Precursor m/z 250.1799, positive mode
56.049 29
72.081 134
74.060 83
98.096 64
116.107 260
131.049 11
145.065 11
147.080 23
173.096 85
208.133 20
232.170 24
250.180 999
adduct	[M+H]+
neutral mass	249.1729
formula	C15H23NO2
class	Benzenoids / Phenol ethers
smiles	C=CCc1ccccc1OCC(O)CNC(C)C
name	Alprenolol
instrument	Orbitrap ID-X
collision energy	NCE 20
